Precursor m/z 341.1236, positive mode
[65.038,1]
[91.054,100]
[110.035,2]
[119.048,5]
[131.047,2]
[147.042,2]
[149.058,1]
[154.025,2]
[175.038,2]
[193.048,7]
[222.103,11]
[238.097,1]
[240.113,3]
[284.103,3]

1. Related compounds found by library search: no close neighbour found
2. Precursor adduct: [M+H]+
3. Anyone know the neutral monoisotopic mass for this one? 340.1172
4. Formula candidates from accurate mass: C15H24ClF2O2P (-2.1 ppm), C17H16N4O4 (-2.4 ppm), C9H18ClFN8O3 (-3.3 ppm), C10H21FN6O2S2 (+3.5 ppm), C10H22ClN6O3P (-4.8 ppm); 37 CHNOPSFCl formulas within 5 ppm
5. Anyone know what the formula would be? C17H16N4O4
6. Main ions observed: 222.103 C14H12N3+; 119.048 C6H5N3+; 91.054 C7H7+
7. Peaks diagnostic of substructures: 91.054 = benzyl/tropylium
8. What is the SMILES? O=C(O)CNC(=O)c1c(=O)cc(CCc2ccccc2)n2[nH]cnc12
9. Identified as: Enarodustat
10. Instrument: Orbitrap ID-X
11. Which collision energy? 60% (normalized)
